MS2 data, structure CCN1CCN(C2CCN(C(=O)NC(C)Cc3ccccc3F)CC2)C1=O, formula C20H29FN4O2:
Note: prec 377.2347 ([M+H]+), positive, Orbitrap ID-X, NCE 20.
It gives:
strong (>30%): 198.160 [C10H20N3O+] 224.140 [C11H18N3O2+]
medium (5-30%): 115.087 [C5H11N2O+] 184.112 210.128 332.176 [C18H23FN3O2+] 377.235 [C20H30FN4O2+]
weak (<5%): 84.081 [C5H10N+] 161.071 [C9H9N2O+] 187.087 [C11H11N2O+]
